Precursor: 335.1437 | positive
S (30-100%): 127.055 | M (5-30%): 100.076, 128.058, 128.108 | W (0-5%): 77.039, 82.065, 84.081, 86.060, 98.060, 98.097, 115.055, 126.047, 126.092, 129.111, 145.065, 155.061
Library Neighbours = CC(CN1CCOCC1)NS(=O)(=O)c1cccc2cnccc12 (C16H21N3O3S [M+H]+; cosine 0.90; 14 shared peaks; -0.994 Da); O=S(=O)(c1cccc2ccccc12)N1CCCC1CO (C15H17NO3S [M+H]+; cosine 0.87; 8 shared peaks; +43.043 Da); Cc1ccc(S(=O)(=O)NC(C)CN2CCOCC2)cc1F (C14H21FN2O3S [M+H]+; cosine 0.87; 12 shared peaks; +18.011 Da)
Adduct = [M+H]+
Neutral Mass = 334.1351
Formula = C17H22N2O3S
Groups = tertiary amine; sulfonamide; benzene ring; morpholine
Smiles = CC(CN1CCOCC1)NS(=O)(=O)c1cccc2ccccc12
Instrument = Bruker timsTOF Pro 2
Collision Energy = 60 eV
Ccs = 174.1
